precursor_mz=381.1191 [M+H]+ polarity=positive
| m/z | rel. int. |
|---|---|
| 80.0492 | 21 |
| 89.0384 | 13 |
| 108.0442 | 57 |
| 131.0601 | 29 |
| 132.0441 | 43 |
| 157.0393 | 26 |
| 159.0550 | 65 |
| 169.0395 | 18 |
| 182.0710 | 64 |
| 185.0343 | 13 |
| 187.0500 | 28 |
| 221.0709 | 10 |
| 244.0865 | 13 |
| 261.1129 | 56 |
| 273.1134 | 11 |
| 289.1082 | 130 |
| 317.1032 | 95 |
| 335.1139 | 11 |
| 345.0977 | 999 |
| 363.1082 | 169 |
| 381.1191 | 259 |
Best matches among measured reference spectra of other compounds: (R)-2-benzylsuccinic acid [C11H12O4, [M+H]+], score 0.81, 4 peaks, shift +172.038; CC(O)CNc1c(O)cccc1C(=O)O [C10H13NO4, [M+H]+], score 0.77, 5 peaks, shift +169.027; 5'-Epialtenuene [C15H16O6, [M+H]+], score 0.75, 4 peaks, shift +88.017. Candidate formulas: C19H16N4O5 (-0.6 ppm), C11H20N6O7S (+1.1 ppm), C12H16N10O3S (-2.5 ppm), C11H24Cl2F2N6S (-2.6 ppm); 72 CHNOPSFCl formulas within 5 ppm. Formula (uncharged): C19H16N4O5. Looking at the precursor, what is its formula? C19H17N4O5+. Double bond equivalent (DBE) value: 14. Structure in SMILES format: O=C(O)Cc1ccc(Nc2nccc(Nc3ccc(O)c(C(=O)O)c3)n2)cc1. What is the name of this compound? 5-))2-)4-(Carboxymethyl)anilino(pyrimidin-4-yl(amino(-2-hydroxybenzoic acid. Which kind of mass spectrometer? Orbitrap ID-X, MSn scans merged into one pseudo-MS2. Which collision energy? merged NCE 20/30/40/60.
